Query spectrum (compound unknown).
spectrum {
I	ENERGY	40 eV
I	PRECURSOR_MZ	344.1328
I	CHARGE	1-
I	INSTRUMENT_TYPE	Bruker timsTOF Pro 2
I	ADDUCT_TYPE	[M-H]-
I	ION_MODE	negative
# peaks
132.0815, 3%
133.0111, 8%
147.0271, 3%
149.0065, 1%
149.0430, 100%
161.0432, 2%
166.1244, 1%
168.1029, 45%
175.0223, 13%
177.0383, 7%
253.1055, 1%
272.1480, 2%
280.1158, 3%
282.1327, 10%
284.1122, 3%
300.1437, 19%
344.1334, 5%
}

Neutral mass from [M-H]-: 344.1328 + 1.0073 = 345.1401 Da.
formula_candidates=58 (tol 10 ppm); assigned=C19H23NO3S; error=+0.6 ppm; rdbe=9
Here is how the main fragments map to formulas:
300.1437 C18H22NOS-, loss of carbon dioxide (CO2)
282.1327 C18H20NS-, loss of CH2O3
175.0223 C10H7OS-, loss of C9H15NO2
168.1029 C9H14NO2-, loss of C10H8OS
149.0430 C9H9S-, loss of C10H13NO3
Suggested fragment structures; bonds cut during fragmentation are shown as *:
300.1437 *C1CCN(C(=O)C2CCSc3ccccc32)C2CCCC12
175.0223 *C(=O)C1CCSc2ccccc21
168.1029 *N1CCC(C(=O)O)C2CCCC21
149.0430 *C1CCSc2ccccc21
Here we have 1-(3,4-dihydro-2H-1-benzothiopyran-4-carbonyl)-octahydro-1H-cyclopenta[b]pyridine-4-carboxylic acid, C19H23NO3S, whose SMILES is c12ccccc1SCCC2C(=O)N1CCC(C(=O)O)C2CCCC21.
